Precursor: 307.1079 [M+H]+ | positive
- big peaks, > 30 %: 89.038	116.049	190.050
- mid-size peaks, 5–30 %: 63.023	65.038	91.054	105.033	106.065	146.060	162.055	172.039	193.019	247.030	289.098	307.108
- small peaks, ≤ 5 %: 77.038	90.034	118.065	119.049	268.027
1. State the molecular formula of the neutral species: C18H14N2O3
2. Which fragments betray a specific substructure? 105.033 = benzoyl; 77.038 = phenyl
3. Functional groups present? amide; ketone; benzene ring
4. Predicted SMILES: CC(=O)c1cccc(NC(=O)c2ncc(-c3ccccc3)o2)c1
5. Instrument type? Orbitrap ID-X, MSn scans merged into one pseudo-MS2
6. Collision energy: NCE 20/30/40/60 merged
